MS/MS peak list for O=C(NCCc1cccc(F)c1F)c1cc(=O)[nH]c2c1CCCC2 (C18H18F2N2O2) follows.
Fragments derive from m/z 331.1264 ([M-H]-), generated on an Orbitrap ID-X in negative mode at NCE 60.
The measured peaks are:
strong (>30%): 120.045 127.036 148.076
medium (5-30%): 41.998 120.081 144.045 146.061
weak (<5%): 92.050 107.030 203.082
